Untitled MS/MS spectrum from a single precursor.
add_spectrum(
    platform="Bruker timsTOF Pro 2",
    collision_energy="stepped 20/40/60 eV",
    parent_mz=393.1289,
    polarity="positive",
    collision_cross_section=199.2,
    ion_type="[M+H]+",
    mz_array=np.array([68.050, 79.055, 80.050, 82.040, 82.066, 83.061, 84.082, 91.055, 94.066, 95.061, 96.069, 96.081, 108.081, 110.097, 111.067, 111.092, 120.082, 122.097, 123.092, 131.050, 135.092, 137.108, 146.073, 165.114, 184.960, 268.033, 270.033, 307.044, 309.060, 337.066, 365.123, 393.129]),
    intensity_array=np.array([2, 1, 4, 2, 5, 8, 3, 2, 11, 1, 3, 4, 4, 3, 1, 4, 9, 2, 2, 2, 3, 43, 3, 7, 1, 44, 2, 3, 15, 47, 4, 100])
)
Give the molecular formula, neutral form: C18H25BrN4O
Identify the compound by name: 4-(3-bromophenoxy)-1-[(1-tert-butyl-1H-1,2,3-triazol-4-yl)methyl]piperidine
Output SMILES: CC(C)(C)n1cc(CN2CCC(Oc3cccc(Br)c3)CC2)nn1
